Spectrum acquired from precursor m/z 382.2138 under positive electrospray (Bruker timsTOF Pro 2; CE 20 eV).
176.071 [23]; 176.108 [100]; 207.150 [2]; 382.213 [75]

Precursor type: [M+H]+
MolecularFormula: C22H27N3O3
Moieties: amide; aniline nitrogen; benzene ring; morpholine
Structure, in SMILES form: CN(Cc1ccccc1N1CCOCC1)C(=O)CCNC(=O)c1ccccc1
